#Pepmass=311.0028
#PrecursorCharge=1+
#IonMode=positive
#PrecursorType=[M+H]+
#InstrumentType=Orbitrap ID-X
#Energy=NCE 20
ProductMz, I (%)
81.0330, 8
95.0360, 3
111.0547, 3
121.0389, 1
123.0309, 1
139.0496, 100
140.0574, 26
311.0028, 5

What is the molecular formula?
C12H11BrN2O3
Identify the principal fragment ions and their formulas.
140.0574 C6H8N2O2+, 139.0496 C6H7N2O2+, 111.0547 C5H7N2O+, 95.0360 C5H5NO+, 81.0330 C5H5O+
Functional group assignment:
amide, benzene ring, furan, aryl bromide
Structural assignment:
NNC(=O)c1ccc(COc2ccccc2Br)o1
